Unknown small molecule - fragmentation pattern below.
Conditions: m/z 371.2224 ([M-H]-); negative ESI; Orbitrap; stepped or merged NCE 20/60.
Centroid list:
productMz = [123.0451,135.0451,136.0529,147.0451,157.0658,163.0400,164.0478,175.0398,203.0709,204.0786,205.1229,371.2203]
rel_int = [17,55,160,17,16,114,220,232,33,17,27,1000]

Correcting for [M-H]-, the parent compound comes out at 371.2224 + 1.0073 = 372.2297 Da.
With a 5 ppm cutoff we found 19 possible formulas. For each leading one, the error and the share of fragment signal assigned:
C23H32O4 -1.0 ppm, 100%
C18H33ClN4O2 +1.3 ppm, 71%
C17H33N4O3P +1.7 ppm, 69%
Looks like C23H32O4 is the answer: fragments fit, -1.0 ppm, RDBE 8.
With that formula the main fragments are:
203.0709 C12H11O3-, loss of C11H20O
164.0478 C9H8O3-, loss of C14H23O
163.0400 C9H7O3-, loss of C14H24O
136.0529 C8H8O2-, loss of C15H23O2
135.0451 C8H7O2-, loss of C15H24O2
Each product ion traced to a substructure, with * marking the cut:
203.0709 *C(C)=CCc1c(O)cc(C)c(C=O)c1O
164.0478 *Cc1c(O)cc(C)c(C=O)c1O
163.0400 *Cc1c(O)cc(C)c(C=O)c1O
136.0529 *Cc1c(O)cc(C)c(*)c1O
What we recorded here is LL-Z1272.Episilon, with formula C23H32O4 and SMILES CC(=CCc1c(O)cc(C)c(C=O)c1O)CCC1(C)C(C)CCC(=O)C1C.
Isomers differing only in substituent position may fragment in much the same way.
